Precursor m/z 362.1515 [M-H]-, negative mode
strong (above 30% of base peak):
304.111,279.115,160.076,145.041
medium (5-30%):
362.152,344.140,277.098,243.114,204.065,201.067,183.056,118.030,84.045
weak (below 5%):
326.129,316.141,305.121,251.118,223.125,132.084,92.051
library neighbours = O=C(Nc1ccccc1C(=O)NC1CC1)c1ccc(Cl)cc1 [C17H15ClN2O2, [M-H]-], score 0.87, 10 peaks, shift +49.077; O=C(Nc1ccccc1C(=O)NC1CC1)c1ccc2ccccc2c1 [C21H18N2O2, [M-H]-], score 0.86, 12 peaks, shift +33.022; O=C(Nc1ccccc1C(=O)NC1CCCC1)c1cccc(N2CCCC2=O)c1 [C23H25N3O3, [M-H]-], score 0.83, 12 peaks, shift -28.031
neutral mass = 363.1583
formula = C21H21N3O3
precursor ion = C21H20N3O3-
rdbe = 13
name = N-[2-(cyclopropylcarbamoyl)phenyl]-3-(2-oxopyrrolidin-1-yl)benzamide
smiles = c1(N2CCCC2=O)cccc(C(=O)Nc2ccccc2C(=O)NC2CC2)c1
instrument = Bruker timsTOF Pro 2
collision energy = 40 eV
ccs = 192.2
